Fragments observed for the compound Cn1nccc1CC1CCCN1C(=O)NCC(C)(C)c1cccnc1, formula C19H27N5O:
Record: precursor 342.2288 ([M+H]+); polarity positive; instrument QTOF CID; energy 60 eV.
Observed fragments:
n | MZ | I
:--- | :--- | :---
1 | 177.1025 | 67
2 | 134.0968 | 6
3 | 121.0885 | 100
4 | 120.0811 | 46
5 | 106.0655 | 32
6 | 97.0765 | 27
7 | 95.0609 | 13
8 | 92.0500 | 11
9 | 70.0657 | 41
Collision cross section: 176.6
